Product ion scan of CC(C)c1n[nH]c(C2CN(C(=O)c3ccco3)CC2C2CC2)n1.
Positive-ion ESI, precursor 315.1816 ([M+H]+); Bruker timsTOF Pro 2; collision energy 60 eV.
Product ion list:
moz = { 95.013,125.095,135.080,138.103,150.103,162.103,176.119,188.119 };
int = { 100,3,2,2,3,4,6,5 };
annotation = ["C5H3O2+","","","C7H12N3+","C8H12N3+","C9H12N3+","C10H14N3+","C11H14N3+"]
CCS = 174.6
